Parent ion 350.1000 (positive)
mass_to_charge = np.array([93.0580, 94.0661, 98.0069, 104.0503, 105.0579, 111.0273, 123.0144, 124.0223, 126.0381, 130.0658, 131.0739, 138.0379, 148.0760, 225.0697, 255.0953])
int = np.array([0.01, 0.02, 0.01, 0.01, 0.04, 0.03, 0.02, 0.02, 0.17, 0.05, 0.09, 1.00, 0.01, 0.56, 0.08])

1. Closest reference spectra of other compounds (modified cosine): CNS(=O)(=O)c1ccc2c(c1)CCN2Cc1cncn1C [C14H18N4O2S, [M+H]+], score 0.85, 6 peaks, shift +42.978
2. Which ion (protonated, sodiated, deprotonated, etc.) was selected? [M+H]+
3. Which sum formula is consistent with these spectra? C16H19N3O2S2
4. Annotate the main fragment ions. 255.0953 C15H15N2S+; 225.0697 C10H13N2O2S+; 138.0379 C7H8NS+; 131.0739 C9H9N+; 130.0658 C9H8N+; 126.0381 C6H8NS+
5. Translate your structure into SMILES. c12cc(S(=O)(=O)NC)ccc1N(Cc1cnc(C3CC3)s1)CC2
6. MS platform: Bruker timsTOF Pro 2
7. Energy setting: 40 eV
8. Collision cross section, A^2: 187.8
